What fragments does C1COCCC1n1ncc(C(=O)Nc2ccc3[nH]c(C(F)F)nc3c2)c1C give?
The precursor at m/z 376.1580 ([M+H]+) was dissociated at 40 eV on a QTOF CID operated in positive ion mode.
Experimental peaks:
292.101 100 C13H12F2N5O+
109.040 46 C5H5N2O+
184.069 43 C8H8F2N3+
210.048 14 C9H6F2N3O+
185.058 9
222.048 6
164.063 6
196.069 6
193.098 5 C10H13N2O2+
304.101 4 C14H12F2N5O+
83.061 3 C4H7N2+
234.048 3
Collision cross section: 201.1
